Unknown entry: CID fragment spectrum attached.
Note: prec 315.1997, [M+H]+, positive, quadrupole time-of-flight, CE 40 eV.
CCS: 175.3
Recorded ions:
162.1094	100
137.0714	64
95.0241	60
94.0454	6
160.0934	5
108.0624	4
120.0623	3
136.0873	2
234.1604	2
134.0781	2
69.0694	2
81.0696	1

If [M+H]+ is correct, the neutral compound is 315.1997 - 1.0073 = 314.1924 Da.
With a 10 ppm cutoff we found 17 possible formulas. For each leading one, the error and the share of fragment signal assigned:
C10H22N10O2 -0.9 ppm, 52%
C15H24F2N4O +1.9 ppm, 96%
C8H21F3N10 +6.8 ppm, 45%
C12H28F2N4OS -8.8 ppm, 46%
C14H26N4O4 -9.5 ppm, 50%
m/z 234.1604 unexplained by C10H22N10O2; explained by C15H24F2N4O as C13H20N3O+.
best_formula=C15H24F2N4O ppm_error=+1.9 rdbe=5
My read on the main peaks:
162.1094 C8H14F2N+, loss of C7H11N3O
160.0934 C8H12F2N+, loss of C7H13N3O
137.0714 C7H9N2O+, loss of C8H16F2N2
108.0624 C4H8F2N+, loss of C11H17N3O
95.0241 C4H3N2O+, loss of C11H22F2N2
94.0454 C3H6F2N+, loss of C12H19N3O
Fragment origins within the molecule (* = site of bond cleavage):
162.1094 *CC1CCN(CC(F)F)CC1
160.0934 *CC1CCN(CC(F)F)CC1
137.0714 *C(=O)c1ccn(C(C)C)n1
95.0241 *C(=O)c1ccn(*)n1
So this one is N-{[1-(2,2-difluoroethyl)piperidin-4-yl]methyl}-1-(propan-2-yl)-1H-pyrazole-3-carboxamide, C15H24F2N4O, with SMILES CC(C)n1ccc(C(=O)NCC2CCN(CC(F)F)CC2)n1.
